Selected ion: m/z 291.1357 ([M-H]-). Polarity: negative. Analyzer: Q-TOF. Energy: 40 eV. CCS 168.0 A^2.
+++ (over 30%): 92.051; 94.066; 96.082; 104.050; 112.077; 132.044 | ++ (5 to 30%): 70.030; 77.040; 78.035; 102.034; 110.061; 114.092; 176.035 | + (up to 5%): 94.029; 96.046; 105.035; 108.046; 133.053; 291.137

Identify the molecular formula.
C15H20N2O4
Write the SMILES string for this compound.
O=C(NCc1cccc(C(=O)O)c1)N1CC(C)CC(O)C1
Molecule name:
rac-3-({[(3R,5S)-3-hydroxy-5-methylpiperidine-1-carbonyl]amino}methyl)benzoic acid
